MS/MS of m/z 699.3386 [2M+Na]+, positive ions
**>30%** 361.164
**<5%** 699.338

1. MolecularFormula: C19H22N4O2
2. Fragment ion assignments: 361.164 C19H22N4NaO2+
3. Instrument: Bruker timsTOF Pro 2
4. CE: 20 eV
5. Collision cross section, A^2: 271.1
